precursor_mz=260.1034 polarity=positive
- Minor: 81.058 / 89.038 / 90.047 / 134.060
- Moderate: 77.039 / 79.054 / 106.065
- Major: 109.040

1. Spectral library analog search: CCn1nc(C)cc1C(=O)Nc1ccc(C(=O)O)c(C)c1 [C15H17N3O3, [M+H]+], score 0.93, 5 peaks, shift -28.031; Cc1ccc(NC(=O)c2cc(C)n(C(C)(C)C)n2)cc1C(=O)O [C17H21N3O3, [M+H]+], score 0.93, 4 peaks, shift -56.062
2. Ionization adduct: [M+H]+
3. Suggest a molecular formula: C13H13N3O3
4. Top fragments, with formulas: 109.040 C5H5N2O+, 106.065 C7H8N+, 79.054 C6H7+
5. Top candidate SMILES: Cc1cc(C(=O)Nc2ccc(C(=O)O)c(C)c2)n[nH]1
6. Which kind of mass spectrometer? Bruker timsTOF Pro 2
7. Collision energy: 60 eV
8. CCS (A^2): 161.7
